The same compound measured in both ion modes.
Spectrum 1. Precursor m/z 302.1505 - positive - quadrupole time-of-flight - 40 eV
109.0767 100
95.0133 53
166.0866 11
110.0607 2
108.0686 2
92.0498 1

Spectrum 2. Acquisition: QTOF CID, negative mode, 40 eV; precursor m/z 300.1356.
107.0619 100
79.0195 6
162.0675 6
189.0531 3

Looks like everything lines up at 301.1432 from 302.1505 as [M+H]+; 301.1429 from 300.1356 as [M-H]- neutral.
{"formula": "C16H19N3O3", "fragments": "from the [M+H]+ precursor, 166.0866 C9H12NO2+, 109.0767 C6H9N2+, 95.0133 C5H3O2+", "smiles": "Cc1cc(NC(=O)C(NC(=O)c2ccco2)C(C)C)ccn1"}
